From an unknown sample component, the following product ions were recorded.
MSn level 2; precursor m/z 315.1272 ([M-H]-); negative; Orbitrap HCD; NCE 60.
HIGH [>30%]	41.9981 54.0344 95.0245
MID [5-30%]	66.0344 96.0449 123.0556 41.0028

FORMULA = C13H18F2N4O3
SMILES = CC(NC(=O)c1cn(CC(=O)O)nn1)C1CCC(F)(F)CC1
